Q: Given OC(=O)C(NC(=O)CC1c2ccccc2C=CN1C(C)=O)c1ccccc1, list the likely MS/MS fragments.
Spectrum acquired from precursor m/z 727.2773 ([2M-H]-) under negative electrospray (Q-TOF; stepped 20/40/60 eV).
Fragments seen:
148.077	705	C9H10NO-
190.087	999	C11H12NO2-
277.135	28	C18H17N2O-
319.145	554	C20H19N2O2-
363.135	812	C21H19N2O4-
